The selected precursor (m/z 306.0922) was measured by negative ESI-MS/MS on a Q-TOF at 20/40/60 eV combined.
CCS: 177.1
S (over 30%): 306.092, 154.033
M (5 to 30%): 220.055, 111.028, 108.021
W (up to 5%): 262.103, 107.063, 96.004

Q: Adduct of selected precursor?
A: [M-H]-
Q: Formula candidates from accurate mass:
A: C14H17N3O3S (+1.3 ppm), C13H22ClNO3S (-4.6 ppm), C11H15F2N3O5 (+4.9 ppm), C7H17F3N5O3P (-8.6 ppm), C8H17ClF3N5O2 (-9.2 ppm); 46 CHNOPSFCl formulas within 10 ppm
Q: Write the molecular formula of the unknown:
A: C14H17N3O3S
Q: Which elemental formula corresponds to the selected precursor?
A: C14H16N3O3S-
Q: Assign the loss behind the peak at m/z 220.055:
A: C4H6O2
Q: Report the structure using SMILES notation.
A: Cc1cc(C(=O)Nc2ccn(C(C)(C)C(=O)O)n2)sc1C
